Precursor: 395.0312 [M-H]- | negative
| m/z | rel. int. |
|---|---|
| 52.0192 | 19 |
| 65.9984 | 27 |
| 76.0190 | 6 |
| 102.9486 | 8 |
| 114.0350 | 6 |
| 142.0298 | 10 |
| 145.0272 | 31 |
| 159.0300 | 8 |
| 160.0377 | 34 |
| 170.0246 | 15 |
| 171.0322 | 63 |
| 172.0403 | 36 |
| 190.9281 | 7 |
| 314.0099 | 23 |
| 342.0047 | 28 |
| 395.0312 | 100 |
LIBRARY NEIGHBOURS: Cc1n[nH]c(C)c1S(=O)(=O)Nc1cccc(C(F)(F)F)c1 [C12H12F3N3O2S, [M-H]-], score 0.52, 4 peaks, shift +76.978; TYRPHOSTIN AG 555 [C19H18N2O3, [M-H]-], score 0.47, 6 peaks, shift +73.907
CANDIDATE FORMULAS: C17H11F3N2O4S (-1.7 ppm), C19H9FN2O7 (-2.3 ppm), C15H5FN8O5 (+4.5 ppm); 118 CHNOPSFCl formulas within 5 ppm
FORMULA: C17H11F3N2O4S
FRAGMENTS: 172.0403 C10H6NO2-, 171.0322 C10H5NO2-, 160.0377 C7H5F3N-
SMILES: O=S(=O)(Nc1cccc(C(F)(F)F)c1)c1ccc2c(c1)-c1oncc1CO2
INSTRUMENT: Orbitrap ID-X, MSn scans merged into one pseudo-MS2
COLLISION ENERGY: stepped or merged NCE 20/40/45/60
